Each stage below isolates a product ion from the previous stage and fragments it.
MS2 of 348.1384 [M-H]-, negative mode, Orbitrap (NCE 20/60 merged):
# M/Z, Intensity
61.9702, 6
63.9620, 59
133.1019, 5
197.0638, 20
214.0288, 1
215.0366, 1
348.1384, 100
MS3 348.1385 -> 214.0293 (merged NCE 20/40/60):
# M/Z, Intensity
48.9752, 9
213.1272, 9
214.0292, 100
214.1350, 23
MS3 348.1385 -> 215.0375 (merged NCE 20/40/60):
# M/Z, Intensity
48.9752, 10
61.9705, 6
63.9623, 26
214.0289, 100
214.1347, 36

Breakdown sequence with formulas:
C17H22N3O3S- -(C10H14)-> C7H8N3O3S-
Formula: C17H23N3O3S
Smiles: Cc1cc(C)c(C)c(S(=O)(=O)Nc2cnn(C3CCOC3)c2)c1C
